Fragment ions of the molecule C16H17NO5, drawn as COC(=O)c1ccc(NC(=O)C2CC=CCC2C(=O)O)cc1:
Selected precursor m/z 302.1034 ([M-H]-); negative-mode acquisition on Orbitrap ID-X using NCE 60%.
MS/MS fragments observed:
m/z	RelativeIntensity	assignment
91.0421	362	C6H5N-
107.0496	88	C7H7O-
135.0318	1000	C7H5NO2-
150.0552	696	C8H8NO2-
151.0392	22	C8H7O3-
